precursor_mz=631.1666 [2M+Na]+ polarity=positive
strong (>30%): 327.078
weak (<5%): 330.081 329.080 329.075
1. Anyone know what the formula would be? C15H16N2O3S
2. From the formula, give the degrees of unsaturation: 9
3. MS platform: Bruker timsTOF Pro 2
4. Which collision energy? 60 eV
5. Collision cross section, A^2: 243.2
